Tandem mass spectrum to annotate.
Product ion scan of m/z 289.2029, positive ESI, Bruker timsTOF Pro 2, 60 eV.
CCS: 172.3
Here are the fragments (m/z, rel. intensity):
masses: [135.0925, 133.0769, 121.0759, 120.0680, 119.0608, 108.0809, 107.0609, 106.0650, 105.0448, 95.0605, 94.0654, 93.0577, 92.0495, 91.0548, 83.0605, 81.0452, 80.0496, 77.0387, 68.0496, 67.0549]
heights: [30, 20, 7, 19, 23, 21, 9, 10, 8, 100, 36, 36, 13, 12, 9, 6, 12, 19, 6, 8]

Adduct [M+H]+ -> M = 289.2029 - 1.0073 = 288.1956 Da
Considering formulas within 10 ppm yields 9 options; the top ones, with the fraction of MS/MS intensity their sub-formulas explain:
C13H25FN4O2 -1.8 ppm, 70%
C16H24N4O +2.1 ppm, 100%
C14H29N2O2P -3.6 ppm, 58%
C9H21FN10 +7.5 ppm, 87%
Best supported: C16H24N4O, mass error +2.1 ppm, RDBE 7.
Which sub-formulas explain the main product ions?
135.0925 C8H11N2+, loss of C8H14N2O
133.0769 C8H9N2+, loss of C8H16N2O
120.0680 C7H8N2+, loss of C9H17N2O
119.0608 C7H7N2+, loss of C9H18N2O
108.0809 C7H10N+, loss of C9H15N3O
95.0605 C5H7N2+, loss of C11H18N2O
94.0654 C6H8N+, loss of C10H17N3O
93.0577 C6H7N+, loss of C10H18N3O
77.0387 C6H5+, loss of C10H20N4O
The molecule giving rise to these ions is Cn1cc(C2CCN(C(=O)NCC3(C4CC4)CC3)C2)cn1 (C16H24N4O).
